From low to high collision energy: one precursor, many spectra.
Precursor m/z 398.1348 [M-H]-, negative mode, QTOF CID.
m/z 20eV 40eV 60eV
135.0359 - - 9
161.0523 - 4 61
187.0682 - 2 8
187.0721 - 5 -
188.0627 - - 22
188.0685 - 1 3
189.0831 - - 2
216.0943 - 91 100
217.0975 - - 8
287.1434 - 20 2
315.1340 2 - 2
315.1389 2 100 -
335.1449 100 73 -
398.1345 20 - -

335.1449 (C20H18FN3O-) rules the low-energy spectrum, and 216.0943 (C12H11FN3-) rules the high-energy one.
Question: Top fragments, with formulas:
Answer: 335.1449 C20H18FN3O-; 216.0943 C12H11FN3-; 188.0627 C10H7FN3-; 161.0523 C9H6FN2-
Question: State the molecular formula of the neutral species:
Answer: C21H22FN3O2S
Question: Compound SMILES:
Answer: CS(=O)Cc1cccc(C(=O)N2CCC(c3nc4c(F)cccc4[nH]3)CC2)c1
